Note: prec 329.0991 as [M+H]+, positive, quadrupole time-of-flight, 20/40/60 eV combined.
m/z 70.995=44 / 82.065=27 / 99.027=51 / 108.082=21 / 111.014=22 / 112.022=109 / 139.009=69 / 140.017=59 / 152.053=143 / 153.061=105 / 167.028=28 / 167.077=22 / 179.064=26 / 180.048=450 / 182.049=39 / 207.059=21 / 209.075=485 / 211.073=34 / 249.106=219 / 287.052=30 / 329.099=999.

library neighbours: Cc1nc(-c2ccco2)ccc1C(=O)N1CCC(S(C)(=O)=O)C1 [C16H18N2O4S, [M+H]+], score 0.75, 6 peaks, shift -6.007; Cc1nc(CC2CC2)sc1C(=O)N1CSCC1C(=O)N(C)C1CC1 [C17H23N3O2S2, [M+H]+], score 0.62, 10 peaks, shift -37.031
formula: C14H20N2O3S2
smiles: Cc1nc(CC2CC2)sc1C(=O)N1CCC(S(C)(=O)=O)C1
